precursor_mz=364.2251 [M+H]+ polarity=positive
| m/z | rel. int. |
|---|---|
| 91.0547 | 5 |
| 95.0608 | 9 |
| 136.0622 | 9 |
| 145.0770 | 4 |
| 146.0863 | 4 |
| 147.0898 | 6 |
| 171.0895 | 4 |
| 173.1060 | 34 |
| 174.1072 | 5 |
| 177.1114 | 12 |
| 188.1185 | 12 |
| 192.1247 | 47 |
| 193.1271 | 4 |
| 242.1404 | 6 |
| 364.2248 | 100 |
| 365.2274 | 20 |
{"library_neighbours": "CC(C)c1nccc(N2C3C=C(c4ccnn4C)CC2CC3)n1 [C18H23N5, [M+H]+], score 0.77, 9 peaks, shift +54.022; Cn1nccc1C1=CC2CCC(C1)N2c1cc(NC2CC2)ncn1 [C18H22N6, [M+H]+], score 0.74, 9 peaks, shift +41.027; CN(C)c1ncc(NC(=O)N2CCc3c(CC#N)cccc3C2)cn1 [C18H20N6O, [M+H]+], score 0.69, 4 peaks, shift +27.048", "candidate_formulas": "C20H25N7 (+1.9 ppm), C12H26F5N7 (+2.3 ppm), C16H30F5NO2 (-5.1 ppm); 30 CHNOPSFCl formulas within 10 ppm", "formula": "C20H25N7", "fragments": "242.1404 C13H16N5+, 192.1247 C9H14N5+, 188.1185 C11H14N3+, 173.1060 C11H13N2+, 145.0770 C9H9N2+, 91.0547 C7H7+", "smiles": "Cn1nccc1C1=CC2CCC(C1)N2c1ccc2nnc(C(C)(C)C)n2n1", "instrument": "Bruker timsTOF Pro 2", "collision_energy": "40 eV", "ccs": "193.2"}
